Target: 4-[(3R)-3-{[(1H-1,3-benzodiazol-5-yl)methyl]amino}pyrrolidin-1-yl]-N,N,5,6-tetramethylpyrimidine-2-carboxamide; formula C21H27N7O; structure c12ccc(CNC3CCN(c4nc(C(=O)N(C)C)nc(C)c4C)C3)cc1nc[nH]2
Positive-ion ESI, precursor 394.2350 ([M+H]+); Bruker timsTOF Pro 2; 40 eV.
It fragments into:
INTENSE	131.061 [C8H7N2+] 264.182 [C13H22N5O+]
MODERATE	163.099 [C8H11N4+] 191.130 [C10H15N4+] 247.156 [C13H19N4O+]
FAINT	174.103 [C10H12N3+] 219.124 [C11H15N4O+]
CCS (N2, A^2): 189.2
